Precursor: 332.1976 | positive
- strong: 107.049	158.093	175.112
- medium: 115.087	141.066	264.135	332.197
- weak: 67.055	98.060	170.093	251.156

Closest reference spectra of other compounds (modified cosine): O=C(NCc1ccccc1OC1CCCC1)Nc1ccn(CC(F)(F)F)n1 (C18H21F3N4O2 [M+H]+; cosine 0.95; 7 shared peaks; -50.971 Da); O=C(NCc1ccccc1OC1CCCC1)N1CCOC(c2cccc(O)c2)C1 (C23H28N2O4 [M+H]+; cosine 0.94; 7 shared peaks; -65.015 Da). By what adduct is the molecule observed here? [M+H]+. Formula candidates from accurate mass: C18H25N3O3 (+2.2 ppm), C16H30NO4P (-2.8 ppm), C15H26F5NO (-9.5 ppm); 24 CHNOPSFCl formulas within 10 ppm. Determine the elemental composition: C18H25N3O3. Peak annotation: 175.112 C12H15O+, 158.093 C6H12N3O2+, 107.049 C7H7O+. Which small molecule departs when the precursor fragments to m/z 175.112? C6H11N3O2. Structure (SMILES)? N(Cc1ccccc1OC1CCCC1)C(=O)N1CCC(C(N)=O)C1. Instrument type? Bruker timsTOF Pro 2. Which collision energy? 20 eV. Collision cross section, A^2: 182.0.
